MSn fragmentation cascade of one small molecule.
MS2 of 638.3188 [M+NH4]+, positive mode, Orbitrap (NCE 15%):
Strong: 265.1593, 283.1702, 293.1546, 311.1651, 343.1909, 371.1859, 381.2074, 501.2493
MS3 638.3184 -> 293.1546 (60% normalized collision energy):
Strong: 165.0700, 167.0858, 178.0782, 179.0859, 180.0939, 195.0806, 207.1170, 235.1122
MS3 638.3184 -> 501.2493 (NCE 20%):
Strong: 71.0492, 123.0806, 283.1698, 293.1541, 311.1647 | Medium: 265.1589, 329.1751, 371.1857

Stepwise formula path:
C32H48NO12+ -(C4H11NO4)-> C28H37O8+
FORMULA: C32H44O12
CLASS: Lipids and lipid-like molecules > Prenol lipids > Diterpenoids
NP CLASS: Terpenoids; Diterpenoids
SMILES: C=C1C(OC(C)=O)C(OC(=O)C(C)C)C(=O)C(C)(C)C=CC(C)C(=O)C2(OC(C)=O)CC(C)C(OC(C)=O)C2C1OC(C)=O
